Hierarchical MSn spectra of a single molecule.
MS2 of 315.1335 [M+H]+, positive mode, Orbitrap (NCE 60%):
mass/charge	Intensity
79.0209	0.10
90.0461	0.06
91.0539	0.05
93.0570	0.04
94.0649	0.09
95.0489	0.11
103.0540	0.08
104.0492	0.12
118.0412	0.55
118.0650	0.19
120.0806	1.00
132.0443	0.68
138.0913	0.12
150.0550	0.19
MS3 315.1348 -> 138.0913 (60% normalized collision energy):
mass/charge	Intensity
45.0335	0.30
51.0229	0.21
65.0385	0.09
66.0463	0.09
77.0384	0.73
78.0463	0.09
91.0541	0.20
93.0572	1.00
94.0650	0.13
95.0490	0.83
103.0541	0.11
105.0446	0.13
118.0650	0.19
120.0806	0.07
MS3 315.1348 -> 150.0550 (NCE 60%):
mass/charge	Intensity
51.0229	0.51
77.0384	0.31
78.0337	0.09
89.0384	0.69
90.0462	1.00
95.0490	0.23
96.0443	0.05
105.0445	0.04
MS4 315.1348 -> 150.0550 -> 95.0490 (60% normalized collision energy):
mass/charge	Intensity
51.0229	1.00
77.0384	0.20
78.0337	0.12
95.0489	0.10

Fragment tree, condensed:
C17H19N2O4+ -(C9H7NO3)-> C8H12NO+
C17H19N2O4+ -(C9H11NO2)-> C8H8NO2+ -(C2HNO)-> C6H7O+
Q: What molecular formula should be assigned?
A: C17H18N2O4
Q: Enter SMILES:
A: O=C(NO)c1ccc(CC(=O)N(CCO)c2ccccc2)cc1
Q: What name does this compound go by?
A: HPOB
